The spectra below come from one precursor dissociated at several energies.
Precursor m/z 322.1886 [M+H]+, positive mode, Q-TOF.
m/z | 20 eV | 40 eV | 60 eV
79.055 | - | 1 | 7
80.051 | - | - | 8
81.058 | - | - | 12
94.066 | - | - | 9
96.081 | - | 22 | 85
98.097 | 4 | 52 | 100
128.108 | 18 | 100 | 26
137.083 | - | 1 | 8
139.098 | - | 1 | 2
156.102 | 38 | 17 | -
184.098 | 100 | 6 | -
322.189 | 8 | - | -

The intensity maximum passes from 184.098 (C9H14NO3+) at low energy to 98.097 (C6H12N+) at high energy.
1. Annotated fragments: 184.098 C9H14NO3+; 156.102 C8H14NO2+; 128.108 C7H14NO+; 98.097 C6H12N+; 96.081 C6H10N+; 81.058 C5H7N+
2. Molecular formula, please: C15H23N5O3
3. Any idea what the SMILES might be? COC1CCCCN(CC(=O)N2CCn3nc(C)nc3C2)C1=O
4. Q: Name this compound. 3-methoxy-1-(2-{2-methyl-5H,6H,7H,8H-[1,2,4]triazolo[1,5-a]pyrazin-7-yl}-2-oxoethyl)azepan-2-one
